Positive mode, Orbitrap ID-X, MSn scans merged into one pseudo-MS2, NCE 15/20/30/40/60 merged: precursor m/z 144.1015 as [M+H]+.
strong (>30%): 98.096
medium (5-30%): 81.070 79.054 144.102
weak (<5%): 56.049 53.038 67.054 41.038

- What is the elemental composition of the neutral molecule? C7H13NO2
- Propose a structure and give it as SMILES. NC(C(=O)O)C1CCCC1
- What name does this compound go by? Cyclopentylglycine
